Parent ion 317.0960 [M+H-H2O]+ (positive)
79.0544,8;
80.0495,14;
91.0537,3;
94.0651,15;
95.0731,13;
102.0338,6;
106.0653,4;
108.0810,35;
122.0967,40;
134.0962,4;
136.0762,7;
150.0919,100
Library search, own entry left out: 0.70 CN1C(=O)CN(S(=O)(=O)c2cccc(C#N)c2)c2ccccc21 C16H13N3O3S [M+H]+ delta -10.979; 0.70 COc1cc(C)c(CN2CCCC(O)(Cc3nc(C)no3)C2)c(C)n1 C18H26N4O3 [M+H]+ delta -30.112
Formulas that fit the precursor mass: C15H16FN4O2P (-0.6 ppm), C10H24Cl2N4O2S (-1.2 ppm), C16H18N2O4S (+1.7 ppm), C19H14F4O (+3.6 ppm); 87 CHNOPSFCl formulas within 10 ppm
What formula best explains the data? C16H18N2O4S
Identify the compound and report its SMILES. N#Cc1ccccc1S(=O)(=O)N1CCC(C2(C(=O)O)CC2)CC1
MS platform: Bruker timsTOF Pro 2
Energy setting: 40 eV
CCS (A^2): 164.4
